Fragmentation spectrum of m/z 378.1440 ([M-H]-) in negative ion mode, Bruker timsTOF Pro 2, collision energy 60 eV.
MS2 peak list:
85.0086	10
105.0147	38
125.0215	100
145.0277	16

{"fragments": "145.0277 C7H4F3-; 105.0147 C7H2F-", "formula": "C19H20F3N3O2", "rdbe": "10", "smiles": "O=C(NC1CCOC1c1ccnn1CC1CC1)c1ccc(C(F)F)cc1F", "name": "rac-N-[(2R,3R)-2-[1-(cyclopropylmethyl)-1H-pyrazol-5-yl]oxolan-3-yl]-4-(difluoromethyl)-2-fluorobenzamide"}
